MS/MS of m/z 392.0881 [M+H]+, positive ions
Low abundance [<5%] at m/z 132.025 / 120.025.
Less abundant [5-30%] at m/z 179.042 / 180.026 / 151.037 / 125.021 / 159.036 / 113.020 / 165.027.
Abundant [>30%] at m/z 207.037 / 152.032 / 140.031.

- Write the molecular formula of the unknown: C18H15F2N3O3S
- Formula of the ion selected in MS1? C18H16F2N3O3S+
- Give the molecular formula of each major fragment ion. 207.037 C10H5F2N2O+; 179.042 C9H5F2N2+; 113.020 C6H3F2+
- Which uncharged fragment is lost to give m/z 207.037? C8H11NO2S
- In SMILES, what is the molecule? Fc1ccc(-n2cc(C(=O)Nc3ccc(S(C)(=O)=O)cc3C)cn2)c(F)c1
- Which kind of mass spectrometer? Bruker timsTOF Pro 2
- CE: 60 eV
- Collision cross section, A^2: 199.8
